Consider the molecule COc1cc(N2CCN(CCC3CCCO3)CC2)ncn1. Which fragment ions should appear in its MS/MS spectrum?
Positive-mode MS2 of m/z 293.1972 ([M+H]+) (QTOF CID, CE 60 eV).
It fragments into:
68.013,5 C3H2NO+
70.029,8 C3H4NO+
70.065,3 C4H8N+
79.054,8 C6H7+
81.070,9 C6H9+
82.065,3 C5H8N+
94.029,7 C5H4NO+
96.045,11 C5H6NO+
109.041,3 C5H5N2O+
109.077,28 C6H9N2+
111.056,100 C5H7N2O+
137.072,19 C7H9N2O+
138.070,4
150.067,4 C7H8N3O+
152.082,18 C7H10N3O+
178.098,10 C9H12N3O+
CCS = 172.3
